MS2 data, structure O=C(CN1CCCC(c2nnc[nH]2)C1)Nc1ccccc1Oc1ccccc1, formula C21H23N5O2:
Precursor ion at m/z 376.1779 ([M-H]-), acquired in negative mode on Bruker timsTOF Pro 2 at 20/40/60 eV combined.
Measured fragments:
107.038 : 8 = C4H3N4-;
108.046 : 3 = C6H6NO-;
136.089 : 5 = C7H10N3-;
163.099 : 20 = C8H11N4-;
184.077 : 100 = C12H10NO-;
191.094 : 7 = C9H11N4O-;
376.179 : 5 = C21H22N5O2-
Collision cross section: 187.8
